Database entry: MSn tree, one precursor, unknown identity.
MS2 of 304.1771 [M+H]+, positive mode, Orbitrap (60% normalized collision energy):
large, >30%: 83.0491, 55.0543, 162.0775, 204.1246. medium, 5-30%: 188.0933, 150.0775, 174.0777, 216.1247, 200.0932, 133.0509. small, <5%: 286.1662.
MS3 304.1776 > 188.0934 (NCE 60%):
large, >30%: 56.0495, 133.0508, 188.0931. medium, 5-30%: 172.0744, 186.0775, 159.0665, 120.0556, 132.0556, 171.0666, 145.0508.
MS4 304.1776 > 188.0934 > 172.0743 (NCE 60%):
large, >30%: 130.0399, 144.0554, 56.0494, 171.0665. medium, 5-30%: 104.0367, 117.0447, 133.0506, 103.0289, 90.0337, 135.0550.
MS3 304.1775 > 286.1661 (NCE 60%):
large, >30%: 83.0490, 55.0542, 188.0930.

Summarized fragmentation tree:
C15H22N5O2+ -(C6H12O2)-> C9H10N5+ -(H2N)-> C9H8N4+
C15H22N5O2+ -(H2O)-> C15H20N5O+
Provide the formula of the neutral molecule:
C15H21N5O2
Proposed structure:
Cn1ncc2c(N3CC(C)(C)OC4(CCOC4)C3)ncnc21
